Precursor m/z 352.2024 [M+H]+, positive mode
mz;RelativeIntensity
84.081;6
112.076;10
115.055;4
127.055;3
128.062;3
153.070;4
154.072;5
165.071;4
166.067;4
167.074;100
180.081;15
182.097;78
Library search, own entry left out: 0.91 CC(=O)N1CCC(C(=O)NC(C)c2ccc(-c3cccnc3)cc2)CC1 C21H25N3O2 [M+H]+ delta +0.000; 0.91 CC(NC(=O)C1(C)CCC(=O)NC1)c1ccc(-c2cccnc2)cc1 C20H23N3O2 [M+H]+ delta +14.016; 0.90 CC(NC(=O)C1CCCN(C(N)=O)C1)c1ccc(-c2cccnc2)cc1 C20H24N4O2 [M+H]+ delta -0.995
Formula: C21H25N3O2
What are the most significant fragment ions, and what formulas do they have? 182.097 C13H12N+, 180.081 C13H10N+, 167.074 C12H9N+, 112.076 C6H10NO+, 84.081 C5H10N+
Report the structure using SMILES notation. CC(=O)N1CCCC(C(=O)NC(C)c2ccc(-c3cccnc3)cc2)C1
Which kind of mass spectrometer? Bruker timsTOF Pro 2
Energy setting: 60 eV
CCS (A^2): 187.5
